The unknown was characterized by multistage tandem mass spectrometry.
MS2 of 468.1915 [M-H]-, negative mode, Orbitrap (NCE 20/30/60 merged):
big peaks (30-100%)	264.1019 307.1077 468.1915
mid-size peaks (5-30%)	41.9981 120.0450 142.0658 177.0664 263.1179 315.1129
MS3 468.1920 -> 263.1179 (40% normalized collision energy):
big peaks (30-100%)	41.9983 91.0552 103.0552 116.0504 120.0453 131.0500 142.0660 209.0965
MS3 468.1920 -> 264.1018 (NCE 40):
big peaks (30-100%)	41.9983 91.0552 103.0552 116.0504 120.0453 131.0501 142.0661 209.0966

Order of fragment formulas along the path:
C28H26N3O4- -(C11H11NO3)-> C17H15N2O-
C28H26N3O4- -(C11H12N2O2)-> C17H14NO2-
FORMULA	C28H27N3O4
SMILES	COC(=O)C(Cc1ccccc1)NC(=O)C(Cc1c[nH]c2ccccc12)NC(=O)c1ccccc1
